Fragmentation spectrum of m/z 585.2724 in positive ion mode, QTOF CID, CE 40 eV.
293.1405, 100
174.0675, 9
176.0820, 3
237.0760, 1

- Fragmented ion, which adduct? [2M+H]+
- Give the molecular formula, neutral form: C17H16N4O
- Formula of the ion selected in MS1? C34H33N8O2+
- Annotate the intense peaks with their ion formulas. 293.1405 C17H17N4O+; 174.0675 C9H8N3O+
- Inferred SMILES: n1c(C)c2cc(C(=O)N3CCc4ccccc43)cnc2n1C
